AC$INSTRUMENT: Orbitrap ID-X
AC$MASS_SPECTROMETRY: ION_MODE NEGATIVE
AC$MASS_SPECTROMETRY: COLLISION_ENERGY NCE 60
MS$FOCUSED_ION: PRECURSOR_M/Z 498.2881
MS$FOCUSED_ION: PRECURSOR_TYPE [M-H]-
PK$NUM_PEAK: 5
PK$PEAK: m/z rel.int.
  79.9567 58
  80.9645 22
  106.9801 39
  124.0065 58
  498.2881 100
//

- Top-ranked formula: C26H45NO6S
- Which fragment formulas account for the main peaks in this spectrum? 124.0065 C2H6NO3S-; 106.9801 C2H3O3S-; 79.9567 O3S-
- Pathway, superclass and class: Terpenoids; Steroids
- Proposed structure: C1C(O)CCC2(C)C1CC(O)C1C2CCC2(C)C(C(C)CCC(=O)NCCS(=O)(=O)O)CCC12
